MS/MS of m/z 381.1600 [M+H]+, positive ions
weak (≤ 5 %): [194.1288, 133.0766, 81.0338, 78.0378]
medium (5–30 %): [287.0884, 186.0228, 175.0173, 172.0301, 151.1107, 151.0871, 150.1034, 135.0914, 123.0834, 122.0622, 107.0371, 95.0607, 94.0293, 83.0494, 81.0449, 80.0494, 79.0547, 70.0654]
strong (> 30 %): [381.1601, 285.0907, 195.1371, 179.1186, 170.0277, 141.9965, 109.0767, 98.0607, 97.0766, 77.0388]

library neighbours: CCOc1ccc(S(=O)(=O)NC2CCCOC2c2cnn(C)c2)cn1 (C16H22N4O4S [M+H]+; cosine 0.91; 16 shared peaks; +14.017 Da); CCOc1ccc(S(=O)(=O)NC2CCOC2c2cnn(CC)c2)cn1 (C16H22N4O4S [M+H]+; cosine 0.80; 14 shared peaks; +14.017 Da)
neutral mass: 380.1518
candidate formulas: C17H24N4O4S (+2.4 ppm), C11H27Cl2FN6O3 (+5.7 ppm), C10H27ClFN6O4P (+6.1 ppm), C18H25N2O5P (+6.9 ppm); 105 CHNOPSFCl formulas within 10 ppm
formula: C17H24N4O4S
smiles: CCOc1ccc(S(=O)(=O)NC2CCCOC2c2cnn(CC)c2)cn1
name: 6-ethoxy-N-[(2R,3S)-2-(1-ethyl-1H-pyrazol-4-yl)oxan-3-yl]pyridine-3-sulfonamide
instrument: Bruker timsTOF Pro 2
collision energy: 20/40/60 eV combined
ccs: 191.6
